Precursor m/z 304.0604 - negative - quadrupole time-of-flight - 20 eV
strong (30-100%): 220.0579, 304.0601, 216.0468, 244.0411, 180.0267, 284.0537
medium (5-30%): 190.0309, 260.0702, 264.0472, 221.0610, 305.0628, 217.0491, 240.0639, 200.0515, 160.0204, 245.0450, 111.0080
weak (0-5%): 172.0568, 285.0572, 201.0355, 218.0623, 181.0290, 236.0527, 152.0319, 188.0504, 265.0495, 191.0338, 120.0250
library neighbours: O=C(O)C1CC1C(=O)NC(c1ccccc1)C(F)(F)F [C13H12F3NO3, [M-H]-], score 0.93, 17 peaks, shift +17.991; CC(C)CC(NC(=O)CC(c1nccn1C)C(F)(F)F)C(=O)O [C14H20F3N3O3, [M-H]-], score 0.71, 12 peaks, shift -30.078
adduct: [M-H]-
formula: C13H11F4NO3
smiles: C(NC(=O)C1CC1C(=O)O)(c1ccc(F)cc1)C(F)(F)F
